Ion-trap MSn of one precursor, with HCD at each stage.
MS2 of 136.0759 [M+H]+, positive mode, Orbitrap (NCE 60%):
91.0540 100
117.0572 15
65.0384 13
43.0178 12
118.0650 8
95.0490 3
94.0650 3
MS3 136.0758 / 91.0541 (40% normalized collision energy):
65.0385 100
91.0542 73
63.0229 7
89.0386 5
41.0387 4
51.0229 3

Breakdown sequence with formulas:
C8H10NO+, minus CH3NO gives C7H7+
1. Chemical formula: C8H9NO
2. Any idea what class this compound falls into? Organic oxygen compounds > Organooxygen compounds > Carbonyl compounds
3. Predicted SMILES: CC(=O)c1ccccc1N
4. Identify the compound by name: 2'-Aminoacetophenone
